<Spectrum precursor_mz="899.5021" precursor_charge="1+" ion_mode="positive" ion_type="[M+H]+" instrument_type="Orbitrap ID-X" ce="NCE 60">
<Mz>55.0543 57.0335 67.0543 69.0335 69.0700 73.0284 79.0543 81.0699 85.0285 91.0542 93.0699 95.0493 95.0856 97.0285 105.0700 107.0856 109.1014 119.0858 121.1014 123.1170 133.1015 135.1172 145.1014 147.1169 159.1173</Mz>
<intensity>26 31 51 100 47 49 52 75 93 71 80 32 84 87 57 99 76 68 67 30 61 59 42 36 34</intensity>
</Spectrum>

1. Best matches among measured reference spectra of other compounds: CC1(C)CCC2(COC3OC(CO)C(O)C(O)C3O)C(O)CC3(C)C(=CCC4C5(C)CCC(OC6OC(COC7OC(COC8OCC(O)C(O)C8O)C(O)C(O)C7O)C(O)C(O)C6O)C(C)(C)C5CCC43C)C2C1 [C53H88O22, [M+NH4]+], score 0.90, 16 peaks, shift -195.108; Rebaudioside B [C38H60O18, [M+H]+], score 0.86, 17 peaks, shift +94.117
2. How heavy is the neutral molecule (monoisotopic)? 898.4926
3. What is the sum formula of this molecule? C46H74O17
4. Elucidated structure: CC(C)=CC1COC23CC4(CO2)C(CCC2C5(C)CCC(OC6OCC(O)C(OC7OC(CO)C(O)C(O)C7O)C6OC6OC(CO)C(O)C6O)C(C)(C)C5CCC24C)C3C1(C)O
5. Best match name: Bacopasaponin C
